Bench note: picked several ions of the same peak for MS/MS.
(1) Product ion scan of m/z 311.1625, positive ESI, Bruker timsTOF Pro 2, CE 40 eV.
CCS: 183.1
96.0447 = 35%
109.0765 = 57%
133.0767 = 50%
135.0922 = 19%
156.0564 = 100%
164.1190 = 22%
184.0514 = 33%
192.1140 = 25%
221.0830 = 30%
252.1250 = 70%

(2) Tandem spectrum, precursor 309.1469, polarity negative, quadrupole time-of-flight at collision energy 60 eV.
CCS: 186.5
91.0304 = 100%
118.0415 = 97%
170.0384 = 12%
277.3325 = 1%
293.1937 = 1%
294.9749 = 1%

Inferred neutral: 310.1552 from 311.1625 as [M+H]+, 310.1542 from 309.1469 as [M-H]-
- What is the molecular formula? C16H18N6O
- Give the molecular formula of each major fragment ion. from the [M-H]- precursor, 118.0415 C6H4N3-, 91.0304 C5H3N2-
- Propose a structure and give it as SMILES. n1cc(C2C(Nc3ccc(C#N)cn3)CC(=O)N2C)c(C)n1C
